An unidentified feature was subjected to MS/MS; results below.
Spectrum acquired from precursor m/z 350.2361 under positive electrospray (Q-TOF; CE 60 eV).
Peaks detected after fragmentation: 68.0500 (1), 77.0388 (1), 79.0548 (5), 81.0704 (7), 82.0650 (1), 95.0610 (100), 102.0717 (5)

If [M+H]+ is correct, the neutral compound is 350.2361 - 1.0073 = 349.2288 Da.
Of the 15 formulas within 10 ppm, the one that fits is C18H28FN5O (+3.0 ppm, RDBE 7).
MS2 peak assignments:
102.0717 C5H9FN+, loss of C13H20N4O
81.0704 C6H9+, loss of C12H20FN5O
79.0548 C6H7+, loss of C12H22FN5O
Output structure C1CC=CC(NC(=O)N(C)CC2CC(F)CN2Cc2ccnn2C)C1, formula C18H28FN5O.
Remember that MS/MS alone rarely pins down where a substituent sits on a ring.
